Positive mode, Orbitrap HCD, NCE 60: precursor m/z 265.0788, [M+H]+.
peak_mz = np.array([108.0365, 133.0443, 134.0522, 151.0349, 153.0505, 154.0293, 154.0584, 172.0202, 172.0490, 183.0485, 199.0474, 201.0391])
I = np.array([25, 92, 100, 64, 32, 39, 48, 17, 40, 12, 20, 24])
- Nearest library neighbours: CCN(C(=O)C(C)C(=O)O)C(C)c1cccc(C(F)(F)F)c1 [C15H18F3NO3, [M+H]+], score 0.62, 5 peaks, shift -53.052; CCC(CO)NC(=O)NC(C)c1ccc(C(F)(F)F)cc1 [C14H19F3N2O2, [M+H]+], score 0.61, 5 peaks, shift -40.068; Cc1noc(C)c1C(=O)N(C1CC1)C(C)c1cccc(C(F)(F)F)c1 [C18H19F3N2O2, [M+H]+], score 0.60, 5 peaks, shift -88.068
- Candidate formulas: C14H14FO2P (-0.1 ppm), C10H11F3N2O3 (-2.5 ppm), C10H14ClF5 (+4.2 ppm), C11H15F2O3P (-4.4 ppm); 14 CHNOPSFCl formulas within 5 ppm
- What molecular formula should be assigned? C10H11F3N2O3
- Formula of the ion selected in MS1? C10H12F3N2O3+
- Key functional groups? alcohol; primary amine; nitro; benzene ring; aryl fluoride
- Best-matching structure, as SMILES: CC(N)(c1cc([N+](=O)[O-])ccc1F)C(F)(F)CO
